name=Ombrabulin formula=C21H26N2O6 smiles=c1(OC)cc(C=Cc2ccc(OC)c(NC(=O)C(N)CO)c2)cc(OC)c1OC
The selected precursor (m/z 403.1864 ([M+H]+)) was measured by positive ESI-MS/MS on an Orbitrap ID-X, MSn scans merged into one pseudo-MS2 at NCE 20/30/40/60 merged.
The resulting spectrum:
strong (>30%): 60.0440 148.0755 316.1542
medium (5-30%): 89.0384 104.0493 105.0572 117.0571 133.0521 162.0911 270.1124 285.1360 286.1075
